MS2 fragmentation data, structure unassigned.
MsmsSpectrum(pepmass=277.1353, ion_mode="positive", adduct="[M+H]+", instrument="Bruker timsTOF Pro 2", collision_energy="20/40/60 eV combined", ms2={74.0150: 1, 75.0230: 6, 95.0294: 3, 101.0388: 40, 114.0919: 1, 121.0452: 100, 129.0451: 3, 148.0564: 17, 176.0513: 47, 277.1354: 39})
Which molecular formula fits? C15H17FN2O2. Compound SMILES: CC1COCCN1Cc1coc(-c2ccc(F)cc2)n1.
